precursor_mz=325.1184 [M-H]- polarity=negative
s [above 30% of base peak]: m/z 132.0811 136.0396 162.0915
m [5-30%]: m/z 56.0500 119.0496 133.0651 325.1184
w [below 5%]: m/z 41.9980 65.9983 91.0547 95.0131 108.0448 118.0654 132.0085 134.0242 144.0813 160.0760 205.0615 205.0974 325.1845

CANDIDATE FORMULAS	C10H22N4O6S (-1.0 ppm), C13H27ClN2OS2 (+1.1 ppm), C18H18N2O4 (-3.0 ppm); 27 CHNOPSFCl formulas within 5 ppm
FORMULA	C18H18N2O4
DIAGNOSTIC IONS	41.9980 = cyanate
SMILES	O=C(Nc1ccc2c(c1)OCO2)N1CCOC(c2ccccc2)C1
INSTRUMENT	Orbitrap ID-X
COLLISION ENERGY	NCE 30%
